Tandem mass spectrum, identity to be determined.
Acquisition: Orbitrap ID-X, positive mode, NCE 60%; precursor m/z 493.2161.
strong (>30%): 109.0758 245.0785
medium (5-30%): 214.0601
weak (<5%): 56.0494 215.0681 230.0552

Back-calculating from [M+H]+, 493.2161 - 1.0073 yields a neutral mass of 492.2088 Da.
146 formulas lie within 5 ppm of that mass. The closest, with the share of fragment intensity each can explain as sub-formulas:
C21H32N8O2S2 -0.3 ppm, 100%
C26H26F2N6O2 +0.6 ppm, 100%
C22H31F3N2O7 +1.0 ppm, 100%
C23H27F3N6O3 -1.7 ppm, 100%
Explained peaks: C23H27F3N6O3 ties C21H32N8O2S2. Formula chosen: C23H27F3N6O3 (-1.7 ppm, RDBE 12).
The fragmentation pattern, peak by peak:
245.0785 C12H12F3O2+, loss of C11H16N6O
109.0758 C6H9N2+, loss of C17H19F3N4O3
56.0494 C3H6N+, loss of C20H22F3N5O3
Each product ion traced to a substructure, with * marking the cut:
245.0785 *C(CC(*)C(F)(F)F)c1ccc(OC)c(OC)c1
109.0758 *Cc1cnn(C)c1C
Formula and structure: C23H27F3N6O3; COc1ccc(C2CC(C(F)(F)F)n3ncc(C(=O)N(C)Cc4cnn(C)c4C)c3N2)cc1OC
